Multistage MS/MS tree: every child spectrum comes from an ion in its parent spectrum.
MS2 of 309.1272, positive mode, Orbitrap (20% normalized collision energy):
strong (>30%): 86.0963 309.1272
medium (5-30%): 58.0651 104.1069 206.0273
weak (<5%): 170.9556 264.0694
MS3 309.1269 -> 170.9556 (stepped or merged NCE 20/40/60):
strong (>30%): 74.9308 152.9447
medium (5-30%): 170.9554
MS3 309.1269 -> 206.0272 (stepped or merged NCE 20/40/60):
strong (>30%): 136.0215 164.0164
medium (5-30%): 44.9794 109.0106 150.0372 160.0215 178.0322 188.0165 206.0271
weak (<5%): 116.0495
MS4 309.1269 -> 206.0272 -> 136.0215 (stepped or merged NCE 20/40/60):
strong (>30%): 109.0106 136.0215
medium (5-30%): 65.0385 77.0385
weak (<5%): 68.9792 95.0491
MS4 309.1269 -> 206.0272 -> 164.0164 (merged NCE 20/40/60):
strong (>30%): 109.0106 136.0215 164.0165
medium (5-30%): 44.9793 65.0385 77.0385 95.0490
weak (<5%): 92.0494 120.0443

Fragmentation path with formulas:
C15H21N2O3S+ -(C5H13NO)-> C10H8NO2S+ -(C3H2O2)-> C7H6NS+
C15H21N2O3S+ -(C5H13NO)-> C10H8NO2S+ -(C2H2O)-> C8H6NOS+
adduct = [M+H]+
formula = C15H20N2O3S
smiles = O=C(CC1Sc2ccccc2NC1=O)OCCCN(C)C
